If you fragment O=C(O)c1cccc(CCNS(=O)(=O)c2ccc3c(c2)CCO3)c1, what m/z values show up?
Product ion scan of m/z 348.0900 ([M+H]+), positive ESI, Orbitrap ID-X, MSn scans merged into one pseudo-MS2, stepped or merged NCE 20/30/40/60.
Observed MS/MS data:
strong (>30%): 63.0229 65.0385 89.0385 91.0542 135.0440 148.0756 180.9955 183.0111
medium (5-30%): 120.0807 348.0901
